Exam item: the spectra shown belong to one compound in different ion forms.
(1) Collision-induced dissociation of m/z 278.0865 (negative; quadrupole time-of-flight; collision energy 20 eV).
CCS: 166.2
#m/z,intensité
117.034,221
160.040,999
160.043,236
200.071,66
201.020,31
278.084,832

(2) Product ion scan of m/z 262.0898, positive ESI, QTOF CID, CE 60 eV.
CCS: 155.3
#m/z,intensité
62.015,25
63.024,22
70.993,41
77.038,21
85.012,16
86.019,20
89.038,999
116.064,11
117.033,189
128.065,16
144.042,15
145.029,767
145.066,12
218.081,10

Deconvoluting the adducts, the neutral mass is 279.0938 from 278.0865 as [M-H]-, 279.0931 from 262.0898 as [M+H-H2O]+.
{"formula": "C14H17NO3S", "fragments": "from the [M-H]- precursor, 200.071 C12H10NO2-, 160.043 C6H10NO2S-, 160.040 C9H6NO2-, 117.034 C8H5O-", "smiles": "CSCC(CCO)NC(=O)c1coc2ccccc12"}
